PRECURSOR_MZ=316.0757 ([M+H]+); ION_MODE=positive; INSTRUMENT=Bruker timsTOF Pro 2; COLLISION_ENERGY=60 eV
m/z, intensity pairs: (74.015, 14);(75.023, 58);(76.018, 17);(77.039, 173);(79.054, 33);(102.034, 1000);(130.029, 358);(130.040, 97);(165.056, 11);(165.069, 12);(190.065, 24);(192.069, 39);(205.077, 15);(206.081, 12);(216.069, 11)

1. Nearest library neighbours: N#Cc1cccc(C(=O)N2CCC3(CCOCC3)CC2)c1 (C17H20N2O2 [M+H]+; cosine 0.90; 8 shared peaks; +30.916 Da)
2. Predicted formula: C15H13N3O3S
3. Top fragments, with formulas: 130.029 C8H4NO+; 102.034 C7H4N+; 77.039 C6H5+
4. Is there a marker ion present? 77.039 = phenyl
5. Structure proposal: Cc1ccc(NC(=O)c2cccc(C#N)c2)cc1S(N)(=O)=O
